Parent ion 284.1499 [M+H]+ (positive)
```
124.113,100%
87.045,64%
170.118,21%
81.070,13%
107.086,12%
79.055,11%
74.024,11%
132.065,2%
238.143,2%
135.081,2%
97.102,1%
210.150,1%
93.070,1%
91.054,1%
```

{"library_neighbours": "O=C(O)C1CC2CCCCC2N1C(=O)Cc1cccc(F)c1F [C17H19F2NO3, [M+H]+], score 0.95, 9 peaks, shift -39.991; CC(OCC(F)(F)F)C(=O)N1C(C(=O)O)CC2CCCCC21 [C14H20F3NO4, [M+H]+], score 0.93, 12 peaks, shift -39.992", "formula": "C14H21NO5", "fragments": "170.118 C9H16NO2+; 124.113 C8H14N+; 87.045 C4H7O2+", "groups": "carboxylic acid, amide, pyrrolidine", "smiles": "O=C(O)C1CC2CCCCC2N1C(=O)C1COCCO1", "instrument": "Bruker timsTOF Pro 2", "collision_energy": "40 eV", "ccs": "160.2"}
